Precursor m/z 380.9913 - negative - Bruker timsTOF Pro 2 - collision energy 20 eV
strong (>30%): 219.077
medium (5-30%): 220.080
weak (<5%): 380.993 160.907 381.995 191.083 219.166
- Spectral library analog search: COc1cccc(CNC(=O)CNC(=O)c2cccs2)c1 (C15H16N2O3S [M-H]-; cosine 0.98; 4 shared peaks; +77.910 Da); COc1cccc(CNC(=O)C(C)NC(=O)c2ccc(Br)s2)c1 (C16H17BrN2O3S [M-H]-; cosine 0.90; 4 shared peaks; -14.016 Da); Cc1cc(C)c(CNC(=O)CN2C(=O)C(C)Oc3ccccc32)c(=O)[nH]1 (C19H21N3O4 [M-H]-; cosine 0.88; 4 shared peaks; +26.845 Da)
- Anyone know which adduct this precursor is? [M-H]-
- Elemental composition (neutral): C15H15BrN2O3S
- Structure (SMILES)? COc1cccc(CNC(=O)CNC(=O)c2ccc(Br)s2)c1
